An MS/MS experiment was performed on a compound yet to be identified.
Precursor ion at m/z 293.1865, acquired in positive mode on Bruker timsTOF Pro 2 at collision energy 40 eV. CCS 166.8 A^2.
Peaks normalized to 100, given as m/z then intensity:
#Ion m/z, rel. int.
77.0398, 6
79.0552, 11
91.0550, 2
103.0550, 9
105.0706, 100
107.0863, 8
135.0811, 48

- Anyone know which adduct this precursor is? [M+H]+
- State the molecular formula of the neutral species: C16H24N2O3
- Suggested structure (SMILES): COCC1(C(N)=O)CCCN1Cc1cc(C)ccc1OC
